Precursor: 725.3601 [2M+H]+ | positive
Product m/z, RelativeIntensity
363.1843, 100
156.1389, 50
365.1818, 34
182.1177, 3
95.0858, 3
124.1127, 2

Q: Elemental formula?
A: C20H27ClN2O2
Q: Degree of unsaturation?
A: 8
Q: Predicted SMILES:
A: C1C(NC(=O)N2CC(COC)(C3CCC3)C2)CC1c1cccc(Cl)c1
Q: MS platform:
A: Bruker timsTOF Pro 2
Q: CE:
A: stepped 20/40/60 eV
Q: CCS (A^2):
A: 279.3
